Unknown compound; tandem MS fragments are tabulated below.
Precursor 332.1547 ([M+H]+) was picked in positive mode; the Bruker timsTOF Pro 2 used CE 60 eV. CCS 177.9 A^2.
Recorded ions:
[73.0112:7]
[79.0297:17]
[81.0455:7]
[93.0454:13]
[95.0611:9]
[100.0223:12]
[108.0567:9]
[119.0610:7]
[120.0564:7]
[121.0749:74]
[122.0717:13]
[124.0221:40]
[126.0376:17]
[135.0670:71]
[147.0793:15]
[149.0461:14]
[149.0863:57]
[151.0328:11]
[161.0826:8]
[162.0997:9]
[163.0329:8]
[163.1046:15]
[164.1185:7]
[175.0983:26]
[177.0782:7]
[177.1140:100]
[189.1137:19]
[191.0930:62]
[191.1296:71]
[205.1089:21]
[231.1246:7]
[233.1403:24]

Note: [M+H]+ assumed; M = 332.1547 - 1.0073 = 331.1474 Da.
Mass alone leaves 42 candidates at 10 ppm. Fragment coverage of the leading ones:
C13H22FN5O2S -1.2 ppm, 88%
C16H21N5OS +2.2 ppm, 87%
C13H19F2N5O3 +5.5 ppm, 70%
C13H25N5OS2 -7.9 ppm, 70%
C13H17N9O2 -9.4 ppm, 71%
Result: C16H21N5OS (+2.2 ppm, RDBE 9). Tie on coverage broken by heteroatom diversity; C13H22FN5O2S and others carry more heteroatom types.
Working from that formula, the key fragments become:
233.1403 C12H17N4O+, loss of C4H5NS
191.1296 C10H15N4+, loss of C6H7NOS
191.0930 C9H11N4O+, loss of C7H11NS
177.1140 C9H13N4+, loss of C7H9NOS
175.0983 C9H11N4+, loss of C7H11NOS
135.0670 C6H7N4+, loss of C10H15NOS
124.0221 C6H6NS+, loss of C10H16N4O
Structure: Cc1csc(C2CN(c3cc(N4CCCC4)ncn3)CCO2)n1 (C16H21N5OS).
Stereochemical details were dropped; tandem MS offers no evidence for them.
